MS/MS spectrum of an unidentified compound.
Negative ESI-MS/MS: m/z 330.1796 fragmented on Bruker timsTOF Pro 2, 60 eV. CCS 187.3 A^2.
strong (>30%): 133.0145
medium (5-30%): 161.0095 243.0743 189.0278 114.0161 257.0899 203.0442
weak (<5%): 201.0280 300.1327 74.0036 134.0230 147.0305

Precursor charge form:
[M-H]-
Which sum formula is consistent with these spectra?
C16H24F3N3O
Putative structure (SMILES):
CC(C)N(C)CC1CCN(C(=O)c2c[nH]c(C(F)(F)F)c2)CC1
